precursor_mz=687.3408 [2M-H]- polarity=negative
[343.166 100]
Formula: C19H24N2O4
Fragments: 343.166 C19H23N2O4-
Instrument: Bruker timsTOF Pro 2
Collision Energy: 20 eV
Ccs: 266.6
